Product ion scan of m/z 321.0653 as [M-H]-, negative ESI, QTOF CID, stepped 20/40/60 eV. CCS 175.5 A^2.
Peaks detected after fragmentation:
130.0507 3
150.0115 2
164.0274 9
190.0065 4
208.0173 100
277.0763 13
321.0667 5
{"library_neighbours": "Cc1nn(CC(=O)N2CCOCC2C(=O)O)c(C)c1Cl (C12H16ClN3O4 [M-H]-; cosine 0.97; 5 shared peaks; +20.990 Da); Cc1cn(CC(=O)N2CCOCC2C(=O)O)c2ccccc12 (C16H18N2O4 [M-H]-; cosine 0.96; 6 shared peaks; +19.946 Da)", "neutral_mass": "322.0720", "formula": "C15H15ClN2O4", "smiles": "O=C(O)C1COCCN1C(=O)Cn1ccc2ccc(Cl)cc21"}
